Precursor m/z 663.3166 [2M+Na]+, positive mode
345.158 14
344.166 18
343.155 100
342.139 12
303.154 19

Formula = C16H21FN4O2
Instrument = Bruker timsTOF Pro 2
Collision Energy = 40 eV
Ccs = 239.4
